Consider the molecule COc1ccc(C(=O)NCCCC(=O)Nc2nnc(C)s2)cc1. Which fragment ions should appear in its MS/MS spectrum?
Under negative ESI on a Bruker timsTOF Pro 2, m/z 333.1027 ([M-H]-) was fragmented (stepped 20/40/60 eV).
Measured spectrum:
(72.987,0.059)|(92.027,0.038)|(114.013,0.821) [C3H4N3S-]|(120.021,0.062)|(150.056,0.021) [C8H8NO2-]|(160.040,0.030) [C9H6NO2-]|(174.092,0.022) [C11H12NO-]|(175.064,0.042)|(190.088,0.169) [C11H12NO2-]|(218.082,0.794) [C12H12NO3-]|(260.105,0.040)|(333.103,1.000) [C15H17N4O3S-]
Ion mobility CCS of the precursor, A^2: 178.0
